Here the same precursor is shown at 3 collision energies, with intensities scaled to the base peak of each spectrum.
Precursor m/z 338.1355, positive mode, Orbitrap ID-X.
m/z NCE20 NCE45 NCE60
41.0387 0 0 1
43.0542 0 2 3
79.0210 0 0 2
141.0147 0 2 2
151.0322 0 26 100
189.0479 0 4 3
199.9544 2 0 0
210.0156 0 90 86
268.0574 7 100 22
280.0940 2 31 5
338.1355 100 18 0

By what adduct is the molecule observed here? [M+H]+. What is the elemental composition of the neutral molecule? C16H23N3OS2. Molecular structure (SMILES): CC(C)CCSc1nc(N)c2c3c(sc2n1)COC(C)(C)C3.
